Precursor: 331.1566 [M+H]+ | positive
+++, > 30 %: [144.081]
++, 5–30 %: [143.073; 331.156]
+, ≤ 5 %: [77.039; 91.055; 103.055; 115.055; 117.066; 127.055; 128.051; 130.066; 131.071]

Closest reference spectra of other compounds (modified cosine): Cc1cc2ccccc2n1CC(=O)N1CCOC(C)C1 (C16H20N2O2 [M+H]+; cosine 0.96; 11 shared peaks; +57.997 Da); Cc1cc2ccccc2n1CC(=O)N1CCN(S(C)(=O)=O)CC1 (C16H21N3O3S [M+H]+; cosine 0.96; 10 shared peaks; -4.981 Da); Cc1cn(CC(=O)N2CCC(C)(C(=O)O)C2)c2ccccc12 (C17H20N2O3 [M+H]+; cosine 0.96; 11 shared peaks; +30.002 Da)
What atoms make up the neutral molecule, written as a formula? C20H18N4O
Which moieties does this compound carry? amide; benzene ring; indole; pyrazole
Predicted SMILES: Cc1cc2ccccc2n1CC(=O)Nc1ccc(-c2cc[nH]n2)cc1
MS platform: Bruker timsTOF Pro 2
Collision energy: 20/40/60 eV combined
CCS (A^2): 184.8
